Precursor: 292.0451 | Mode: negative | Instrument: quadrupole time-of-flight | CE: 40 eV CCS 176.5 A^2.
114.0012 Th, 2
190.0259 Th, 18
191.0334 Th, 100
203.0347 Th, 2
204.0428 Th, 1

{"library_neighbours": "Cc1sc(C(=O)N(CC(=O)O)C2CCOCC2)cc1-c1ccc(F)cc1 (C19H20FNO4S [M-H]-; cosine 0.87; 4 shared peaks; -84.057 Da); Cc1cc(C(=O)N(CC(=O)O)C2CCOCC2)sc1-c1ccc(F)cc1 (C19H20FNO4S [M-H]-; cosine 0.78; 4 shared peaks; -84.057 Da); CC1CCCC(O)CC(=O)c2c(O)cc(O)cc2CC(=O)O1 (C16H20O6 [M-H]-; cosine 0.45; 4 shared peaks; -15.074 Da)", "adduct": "[M-H]-", "neutral_mass": "293.0522", "formula": "C14H12FNO3S", "fragments": "191.0334 C11H8FS-; 190.0259 C11H7FS-", "smiles": "Cc1cc(C(=O)NCC(=O)O)sc1-c1ccc(F)cc1"}
